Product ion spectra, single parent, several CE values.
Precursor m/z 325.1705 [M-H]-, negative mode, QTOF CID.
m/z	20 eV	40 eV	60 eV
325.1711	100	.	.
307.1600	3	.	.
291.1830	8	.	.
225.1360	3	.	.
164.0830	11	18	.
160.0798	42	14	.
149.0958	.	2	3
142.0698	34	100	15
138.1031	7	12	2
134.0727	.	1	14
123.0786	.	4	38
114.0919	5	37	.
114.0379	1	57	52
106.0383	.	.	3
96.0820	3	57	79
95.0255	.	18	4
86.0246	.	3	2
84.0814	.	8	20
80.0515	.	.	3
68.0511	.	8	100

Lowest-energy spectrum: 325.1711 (C15H25N4O2S-) on top. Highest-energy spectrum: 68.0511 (C4H6N-) on top.
{"fragments": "164.0830 C8H10N3O-, 160.0798 C7H14NOS-, 142.0698 C7H12NS-, 138.1031 C7H12N3-, 134.0727 C7H8N3-, 114.0919 C6H12NO-, 114.0379 C5H8NS-, 96.0820 C6H10N-", "formula": "C15H26N4O2S", "smiles": "CC(C)c1nn(C)cc1NC(=O)N(CCO)C1CCSCC1"}
